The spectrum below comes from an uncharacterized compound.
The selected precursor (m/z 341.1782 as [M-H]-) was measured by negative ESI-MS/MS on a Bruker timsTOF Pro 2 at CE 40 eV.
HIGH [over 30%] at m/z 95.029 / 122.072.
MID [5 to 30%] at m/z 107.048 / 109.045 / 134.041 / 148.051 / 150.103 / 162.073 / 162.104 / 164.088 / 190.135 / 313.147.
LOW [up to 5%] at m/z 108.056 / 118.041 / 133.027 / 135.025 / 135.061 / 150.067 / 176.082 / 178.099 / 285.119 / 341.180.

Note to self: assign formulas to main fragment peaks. 162.104 C9H12N3-, 162.073 C10H9FN-, 150.103 C8H12N3-, 148.051 C7H6N3O-, 134.041 C8H5FN-, 122.072 C6H8N3-, 109.045 C7H6F-, 95.029 C6H4F-
Formula: C19H23FN4O
SMILES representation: n1c(C2CCC2)cc(NC(=O)N(Cc2ccc(F)cc2)C2CC2)n1C
